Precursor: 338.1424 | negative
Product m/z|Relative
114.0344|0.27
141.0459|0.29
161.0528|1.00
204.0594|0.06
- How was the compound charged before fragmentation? [M-H]-
- What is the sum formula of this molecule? C18H18FN5O
- Substructures: amide, benzene ring, pyrazole, aryl fluoride
- State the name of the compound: 3-fluoro-N-(1-methyl-4,5,6,7-tetrahydro-1H-indazol-4-yl)-4-(1H-pyrazol-1-yl)benzamide
- Which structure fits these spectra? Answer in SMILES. Cn1ncc2c1CCCC2NC(=O)c1ccc(-n2cccn2)c(F)c1
- Instrument: Bruker timsTOF Pro 2
- Which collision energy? 40 eV
- CCS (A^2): 188.1
